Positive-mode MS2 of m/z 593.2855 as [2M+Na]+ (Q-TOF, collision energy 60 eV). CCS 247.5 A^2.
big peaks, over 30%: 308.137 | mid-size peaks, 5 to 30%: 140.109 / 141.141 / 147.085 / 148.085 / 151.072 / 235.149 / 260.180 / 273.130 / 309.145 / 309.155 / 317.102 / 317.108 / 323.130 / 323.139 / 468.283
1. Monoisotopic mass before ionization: 285.1477
2. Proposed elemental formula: C16H19N3O2
3. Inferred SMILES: Cn1cc(C(=O)Nc2ccc(OC3CCCC3)cc2)cn1
